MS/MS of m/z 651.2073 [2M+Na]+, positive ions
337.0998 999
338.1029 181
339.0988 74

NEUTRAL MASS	314.1100
FORMULA	C14H19FN2O3S
RDBE	6
INSTRUMENT	Bruker timsTOF Pro 2
COLLISION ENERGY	20/40/60 eV combined
CCS	247.2
